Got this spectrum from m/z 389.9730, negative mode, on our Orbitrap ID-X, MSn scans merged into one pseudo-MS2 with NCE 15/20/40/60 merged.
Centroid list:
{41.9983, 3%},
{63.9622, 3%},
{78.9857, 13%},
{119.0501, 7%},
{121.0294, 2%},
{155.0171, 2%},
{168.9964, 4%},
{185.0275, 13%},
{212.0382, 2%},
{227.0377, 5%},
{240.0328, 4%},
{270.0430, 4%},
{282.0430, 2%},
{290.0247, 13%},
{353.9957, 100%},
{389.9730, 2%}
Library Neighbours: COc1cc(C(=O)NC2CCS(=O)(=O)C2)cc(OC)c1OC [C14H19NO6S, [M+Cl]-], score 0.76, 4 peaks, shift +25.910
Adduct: [M+Cl]-
Candidate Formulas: C13H8Cl2FN5O2 (-0.9 ppm), C16H3F2N3O5 (-1.3 ppm), C12H10N3O6PS (+2.3 ppm), C17H7FNO5P (-2.8 ppm), C12H15Cl2NO5S (-3.4 ppm); 64 CHNOPSFCl formulas within 5 ppm
Formula: C12H15Cl2NO5S
Neutral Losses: ClH (hydrogen chloride) to 353.9957
Smiles: CS(=O)(=O)c1ccc(C(O)C(CO)NC(=O)C(Cl)Cl)cc1
Name: thiamphenicol
